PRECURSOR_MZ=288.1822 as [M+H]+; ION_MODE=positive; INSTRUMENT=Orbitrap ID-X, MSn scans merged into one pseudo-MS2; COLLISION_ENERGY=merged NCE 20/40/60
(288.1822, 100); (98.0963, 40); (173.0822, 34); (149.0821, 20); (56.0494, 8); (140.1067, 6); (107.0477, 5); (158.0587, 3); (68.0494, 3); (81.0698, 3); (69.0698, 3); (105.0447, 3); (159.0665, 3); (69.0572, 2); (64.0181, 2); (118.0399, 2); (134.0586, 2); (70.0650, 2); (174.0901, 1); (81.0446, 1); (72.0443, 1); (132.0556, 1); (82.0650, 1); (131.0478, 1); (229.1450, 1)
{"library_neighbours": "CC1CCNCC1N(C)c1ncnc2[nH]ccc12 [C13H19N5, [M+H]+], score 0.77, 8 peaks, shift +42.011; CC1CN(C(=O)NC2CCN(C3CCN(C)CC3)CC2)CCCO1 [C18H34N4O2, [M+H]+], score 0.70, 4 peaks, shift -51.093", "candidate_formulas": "C7H23ClFN9 (+0.1 ppm), C15H21N5O (+1.1 ppm), C15H29NS2 (+2.7 ppm), C12H22FN5O2 (-2.9 ppm), C13H26N3O2P (-4.7 ppm)", "formula": "C15H21N5O", "precursor_ion": "C15H22N5O+", "fragments": "173.0822 C9H9N4+; 158.0587 C8H6N4+; 149.0821 C7H9N4+; 140.1067 C8H14NO+; 98.0963 C6H12N+; 68.0494 C4H6N+; 56.0494 C3H6N+", "groups": "amide; piperidine; pyrimidine", "smiles": "CC(=O)N1CCC(C)C(N(C)c2ncnc3[nH]ccc23)C1"}
